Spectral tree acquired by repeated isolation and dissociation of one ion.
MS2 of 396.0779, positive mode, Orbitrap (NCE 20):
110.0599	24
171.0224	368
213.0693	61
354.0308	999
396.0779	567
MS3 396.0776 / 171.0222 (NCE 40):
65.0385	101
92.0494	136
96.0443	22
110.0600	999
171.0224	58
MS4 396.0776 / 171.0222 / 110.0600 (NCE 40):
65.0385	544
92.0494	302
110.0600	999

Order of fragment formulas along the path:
C17H19ClN3O4S+, minus C11H12ClNO2 gives C6H7N2O2S+
1. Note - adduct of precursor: [M+H]+
2. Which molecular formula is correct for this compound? C17H18ClN3O4S
3. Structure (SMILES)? CC(C)N(Cc1ccccn1)S(=O)(=O)c1cc2c(cc1Cl)NC(=O)CO2
